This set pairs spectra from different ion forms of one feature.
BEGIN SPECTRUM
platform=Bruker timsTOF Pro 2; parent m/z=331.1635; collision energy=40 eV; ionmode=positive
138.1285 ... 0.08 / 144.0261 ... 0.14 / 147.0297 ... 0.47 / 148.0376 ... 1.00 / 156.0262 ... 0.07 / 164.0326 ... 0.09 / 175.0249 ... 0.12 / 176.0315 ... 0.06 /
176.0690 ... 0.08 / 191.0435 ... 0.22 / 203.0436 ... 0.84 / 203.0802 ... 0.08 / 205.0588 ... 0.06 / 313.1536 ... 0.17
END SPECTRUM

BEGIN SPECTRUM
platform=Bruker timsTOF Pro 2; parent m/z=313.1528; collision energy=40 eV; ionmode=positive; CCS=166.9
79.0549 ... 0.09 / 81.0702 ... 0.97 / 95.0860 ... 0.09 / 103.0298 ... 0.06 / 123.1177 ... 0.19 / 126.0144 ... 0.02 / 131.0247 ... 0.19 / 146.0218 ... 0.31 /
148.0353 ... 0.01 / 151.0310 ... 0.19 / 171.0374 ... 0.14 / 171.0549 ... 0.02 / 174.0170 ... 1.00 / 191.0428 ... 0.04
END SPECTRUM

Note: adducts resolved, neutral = 330.1562 from 331.1635 as [M+H]+, 330.1561 from 313.1528 as [M+H-H2O]+.
Top-ranked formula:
C16H21F3N2O2
Interpreted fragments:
from the [M+H]+ precursor, 313.1536 C16H20F3N2O+; 203.0436 C8H6F3N2O+; 191.0435 C7H6F3N2O+; 148.0376 C6H5F3N+; 147.0297 C6H4F3N+
Proposed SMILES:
CC(O)(CNC(=O)c1ccncc1C(F)(F)F)C1CCCCC1
